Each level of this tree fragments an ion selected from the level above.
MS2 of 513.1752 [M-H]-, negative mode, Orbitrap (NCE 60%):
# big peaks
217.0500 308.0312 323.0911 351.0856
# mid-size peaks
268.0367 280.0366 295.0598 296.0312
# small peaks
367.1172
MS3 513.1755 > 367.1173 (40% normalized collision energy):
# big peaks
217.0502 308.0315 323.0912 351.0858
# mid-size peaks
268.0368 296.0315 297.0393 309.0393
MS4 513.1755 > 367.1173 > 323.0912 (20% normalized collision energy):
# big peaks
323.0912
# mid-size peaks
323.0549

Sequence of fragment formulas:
C27H29O10- -(C6H10O4)-> C21H19O6- -(C2H4O)-> C19H15O5-
Q: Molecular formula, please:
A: C27H30O10
Q: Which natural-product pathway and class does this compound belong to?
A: Shikimates and Phenylpropanoids > Flavonoids > Flavonols
Q: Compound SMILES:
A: COc1ccc(-c2oc3c(CC=C(C)C)c(O)cc(O)c3c(=O)c2OC2OC(C)C(O)C(O)C2O)cc1
Q: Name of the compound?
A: Baohuoside I
